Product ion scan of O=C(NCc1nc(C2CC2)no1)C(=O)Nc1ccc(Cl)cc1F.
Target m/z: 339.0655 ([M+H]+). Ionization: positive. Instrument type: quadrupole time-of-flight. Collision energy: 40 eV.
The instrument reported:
83.0604 32
95.0607 5
109.0396 20
111.0556 11
116.9902 11
144.0016 100
146.0176 20
156.0025 5
166.0599 5
171.9966 33
